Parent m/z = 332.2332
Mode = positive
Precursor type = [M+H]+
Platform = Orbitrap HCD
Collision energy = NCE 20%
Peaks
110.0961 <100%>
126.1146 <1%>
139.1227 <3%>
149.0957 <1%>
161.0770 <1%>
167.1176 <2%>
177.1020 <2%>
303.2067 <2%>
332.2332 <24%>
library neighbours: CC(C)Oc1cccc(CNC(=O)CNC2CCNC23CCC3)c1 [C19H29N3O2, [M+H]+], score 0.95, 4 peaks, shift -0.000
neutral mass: 331.2260
formula: C19H29N3O2
fragments: 139.1227 C8H15N2+, 110.0961 C7H12N+
smiles: CCOCc1ccc(CNC(=O)CNC2CCNC23CCC3)cc1
